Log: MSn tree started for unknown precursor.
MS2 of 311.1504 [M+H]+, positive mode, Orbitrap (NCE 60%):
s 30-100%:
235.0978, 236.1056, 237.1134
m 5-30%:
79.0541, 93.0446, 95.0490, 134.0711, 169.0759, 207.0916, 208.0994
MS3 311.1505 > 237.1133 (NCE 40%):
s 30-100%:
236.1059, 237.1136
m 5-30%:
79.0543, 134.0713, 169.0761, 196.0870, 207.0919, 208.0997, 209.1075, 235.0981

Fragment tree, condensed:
C17H19N4O2+ -(C3H6O2)-> C14H13N4+
Question: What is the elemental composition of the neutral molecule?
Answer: C17H18N4O2
Question: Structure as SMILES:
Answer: c12ncc(NC(=O)C(OCC)c3ccccc3)cc1c(C)[nH]n2
Question: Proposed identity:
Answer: 2-ethoxy-N-{3-methyl-1H-pyrazolo[3,4-b]pyridin-5-yl}-2-phenylacetamide
